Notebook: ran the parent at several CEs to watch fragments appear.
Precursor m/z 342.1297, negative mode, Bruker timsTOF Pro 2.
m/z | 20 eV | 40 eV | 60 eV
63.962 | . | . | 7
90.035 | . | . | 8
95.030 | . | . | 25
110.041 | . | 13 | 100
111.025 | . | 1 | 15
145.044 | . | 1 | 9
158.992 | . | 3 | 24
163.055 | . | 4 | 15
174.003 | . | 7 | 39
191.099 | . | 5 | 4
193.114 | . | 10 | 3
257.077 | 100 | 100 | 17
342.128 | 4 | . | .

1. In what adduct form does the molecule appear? [M-H]-
2. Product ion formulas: 257.077 C11H14FN2O2S-; 174.003 C6H5FNO2S-; 163.055 C5H11N2O2S-; 158.992 C6H4FO2S-; 95.030 C6H4F-
3. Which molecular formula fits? C15H22FN3O3S
4. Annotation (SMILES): CC(C)NC(=O)N1CCCC(NS(=O)(=O)c2cccc(F)c2)C1
